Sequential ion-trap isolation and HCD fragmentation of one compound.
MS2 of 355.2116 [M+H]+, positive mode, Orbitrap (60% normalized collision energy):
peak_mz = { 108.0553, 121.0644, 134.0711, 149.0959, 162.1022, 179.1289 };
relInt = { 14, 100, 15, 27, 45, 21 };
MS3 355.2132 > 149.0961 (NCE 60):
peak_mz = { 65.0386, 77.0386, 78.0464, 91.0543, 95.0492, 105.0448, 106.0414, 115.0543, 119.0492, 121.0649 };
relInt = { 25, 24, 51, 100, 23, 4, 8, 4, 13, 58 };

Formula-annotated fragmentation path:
C20H27N4O2+ -(C10H14N4O)-> C10H13O+
Formula: C20H26N4O2
Smiles: c1cc(OC)ccc1C(CC)C(=O)NC1CCCN(c2cccnn2)C1
